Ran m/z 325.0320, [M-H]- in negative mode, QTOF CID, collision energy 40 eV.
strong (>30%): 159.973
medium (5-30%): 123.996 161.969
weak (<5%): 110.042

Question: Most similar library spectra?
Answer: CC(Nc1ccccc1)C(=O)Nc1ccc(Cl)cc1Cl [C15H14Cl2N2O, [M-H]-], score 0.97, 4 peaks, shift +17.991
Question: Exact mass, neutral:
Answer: 326.0389
Question: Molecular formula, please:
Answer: C15H13Cl2FN2O
Question: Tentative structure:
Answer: CC(Nc1ccc(F)cc1)C(=O)Nc1ccc(Cl)cc1Cl
